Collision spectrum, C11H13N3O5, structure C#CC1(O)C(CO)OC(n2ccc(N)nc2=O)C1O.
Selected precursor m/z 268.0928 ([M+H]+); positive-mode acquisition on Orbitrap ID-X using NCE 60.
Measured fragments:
strong (>30%): 112.050 [C4H6N3O+]
medium (5-30%): 95.024 [C4H3N2O+]
weak (<5%): 69.044 [C3H5N2+]
